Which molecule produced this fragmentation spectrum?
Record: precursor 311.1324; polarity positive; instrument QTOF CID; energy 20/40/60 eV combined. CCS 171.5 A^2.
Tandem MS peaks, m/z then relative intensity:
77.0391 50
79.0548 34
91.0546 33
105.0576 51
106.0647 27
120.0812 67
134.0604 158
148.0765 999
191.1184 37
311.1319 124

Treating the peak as [M+H]+ leaves a neutral of 311.1324 - 1.0073 = 310.1251 Da.
10 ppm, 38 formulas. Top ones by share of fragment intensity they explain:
C14H16F2N4O2 +3.2 ppm, 100%
C9H17ClF2N8 +6.0 ppm, 100%
C17H15FN4O +6.9 ppm, 100%
C13H18N4O5 -8.4 ppm, 100%
Fragments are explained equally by C14H16F2N4O2 and C13H18N4O5; identified formula C14H16F2N4O2 (+3.2 ppm, RDBE 8).
Sub-formulas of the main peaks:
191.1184 C11H15N2O+, loss of C3H2F2N2O
134.0604 C8H8NO+, loss of C6H9F2N3O
120.0812 C8H10N+, loss of C6H7F2N3O2
91.0546 C7H7+, loss of C7H10F2N4O2
77.0391 C6H5+, loss of C8H12F2N4O2; phenyl
It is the C14H16F2N4O2 compound drawn as CC(NC(=O)c1ccc(N(C)C)cc1)c1noc(C(F)F)n1.
